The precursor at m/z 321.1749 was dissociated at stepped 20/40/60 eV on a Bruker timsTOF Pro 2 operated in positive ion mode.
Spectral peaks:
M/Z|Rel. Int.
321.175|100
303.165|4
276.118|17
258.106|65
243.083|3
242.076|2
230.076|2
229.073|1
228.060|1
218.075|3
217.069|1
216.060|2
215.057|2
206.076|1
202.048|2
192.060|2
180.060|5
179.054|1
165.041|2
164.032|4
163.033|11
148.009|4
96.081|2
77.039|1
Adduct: [M+H]+
Formula: C16H24N4OS
Smiles: CCc1cc2c(N3CCCC(O)(CN(C)C)C3)ncnc2s1
Name: 3-[(dimethylamino)methyl]-1-{6-ethylthieno[2,3-d]pyrimidin-4-yl}piperidin-3-ol
